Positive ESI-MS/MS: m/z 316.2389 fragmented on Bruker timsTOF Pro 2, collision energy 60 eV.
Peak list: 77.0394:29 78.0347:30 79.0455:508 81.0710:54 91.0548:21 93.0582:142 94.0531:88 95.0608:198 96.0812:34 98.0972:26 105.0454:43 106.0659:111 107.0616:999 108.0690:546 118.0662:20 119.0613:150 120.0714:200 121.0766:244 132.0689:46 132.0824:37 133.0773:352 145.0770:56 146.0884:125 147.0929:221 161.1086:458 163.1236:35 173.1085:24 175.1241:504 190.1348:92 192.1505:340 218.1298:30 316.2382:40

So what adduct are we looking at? [M+H]+. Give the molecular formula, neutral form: C19H29N3O. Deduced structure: O=C(CCC1CCCC1)NCC1CCN(c2ccncc2)CC1.
